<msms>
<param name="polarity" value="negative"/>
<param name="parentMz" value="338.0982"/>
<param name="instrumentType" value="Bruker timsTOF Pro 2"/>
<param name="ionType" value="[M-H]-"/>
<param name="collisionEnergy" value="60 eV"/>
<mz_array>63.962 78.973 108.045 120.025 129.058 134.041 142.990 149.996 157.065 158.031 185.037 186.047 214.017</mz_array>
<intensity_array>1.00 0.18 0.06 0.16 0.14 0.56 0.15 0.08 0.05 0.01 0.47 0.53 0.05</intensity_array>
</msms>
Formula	C15H18FN3O3S
Precursor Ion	C15H17FN3O3S-
Smiles	CC1(C)NC(=O)CCC1NS(=O)(=O)Cc1ccc(F)cc1C#N
Name	1-(2-cyano-4-fluorophenyl)-N-(2,2-dimethyl-6-oxopiperidin-3-yl)methanesulfonamide
